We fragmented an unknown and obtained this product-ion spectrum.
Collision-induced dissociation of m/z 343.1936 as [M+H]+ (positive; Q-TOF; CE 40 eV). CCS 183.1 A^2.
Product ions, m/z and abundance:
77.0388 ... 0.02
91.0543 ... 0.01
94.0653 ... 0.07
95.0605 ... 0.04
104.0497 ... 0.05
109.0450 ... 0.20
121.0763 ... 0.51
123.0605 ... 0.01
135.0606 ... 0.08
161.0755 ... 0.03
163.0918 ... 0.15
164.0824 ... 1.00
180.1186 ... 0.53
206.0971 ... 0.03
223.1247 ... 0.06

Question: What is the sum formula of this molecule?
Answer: C19H23FN4O
Question: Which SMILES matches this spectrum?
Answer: C1CN(C(=O)NC2CCc3[nH]cnc3C2)CC1Cc1ccc(F)cc1
Question: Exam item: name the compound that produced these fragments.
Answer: 3-[(4-fluorophenyl)methyl]-N-(4,5,6,7-tetrahydro-1H-1,3-benzodiazol-5-yl)pyrrolidine-1-carboxamide
